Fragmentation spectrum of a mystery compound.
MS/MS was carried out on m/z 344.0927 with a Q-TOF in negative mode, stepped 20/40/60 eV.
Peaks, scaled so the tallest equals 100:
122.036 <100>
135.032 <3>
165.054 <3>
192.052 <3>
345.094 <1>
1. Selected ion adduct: [M-H]-
2. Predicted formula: C16H16ClN5O2
3. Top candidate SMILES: CC(Cc1cccc(Cl)c1)NC(=O)Cn1ncn2nccc2c1=O
